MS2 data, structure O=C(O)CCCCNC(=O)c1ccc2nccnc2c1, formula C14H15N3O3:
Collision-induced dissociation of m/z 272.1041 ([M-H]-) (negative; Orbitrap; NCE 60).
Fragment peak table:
MZ <- c(41.998, 129.045, 147.056)
intensity <- c(96, 75, 100)
